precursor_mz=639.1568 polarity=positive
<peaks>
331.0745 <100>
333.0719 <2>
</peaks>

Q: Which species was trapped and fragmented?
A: [2M+Na]+
Q: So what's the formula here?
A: C14H14ClFN4O
Q: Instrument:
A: Bruker timsTOF Pro 2
Q: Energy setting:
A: 40 eV
Q: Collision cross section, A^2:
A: 264.1
